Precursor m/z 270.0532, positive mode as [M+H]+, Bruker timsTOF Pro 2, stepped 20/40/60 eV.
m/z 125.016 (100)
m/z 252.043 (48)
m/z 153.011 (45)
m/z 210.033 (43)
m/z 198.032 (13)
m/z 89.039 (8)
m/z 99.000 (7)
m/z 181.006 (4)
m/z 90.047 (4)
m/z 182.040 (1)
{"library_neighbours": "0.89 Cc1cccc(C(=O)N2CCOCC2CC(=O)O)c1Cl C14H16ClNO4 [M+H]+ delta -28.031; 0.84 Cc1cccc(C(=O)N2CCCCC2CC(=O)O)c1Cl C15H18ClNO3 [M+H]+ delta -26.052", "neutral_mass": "269.0455", "formula": "C12H12ClNO4", "diagnostic_ions": "125.016 = chlorobenzyl", "name": "3-[(5-chloro-2,3-dihydro-1-benzofuran-2-yl)formamido]propanoic acid", "smiles": "O=C(O)CCNC(=O)C1Cc2cc(Cl)ccc2O1"}
